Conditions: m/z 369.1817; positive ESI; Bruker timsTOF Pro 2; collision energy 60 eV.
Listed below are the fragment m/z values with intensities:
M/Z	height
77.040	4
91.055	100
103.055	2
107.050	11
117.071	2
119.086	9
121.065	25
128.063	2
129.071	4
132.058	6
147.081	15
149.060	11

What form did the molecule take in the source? [M+H]+. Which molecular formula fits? C21H24N2O4. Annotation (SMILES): COC(=O)c1ccc(CN(C)C(=O)NC2CC(C)Oc3ccccc32)cc1.
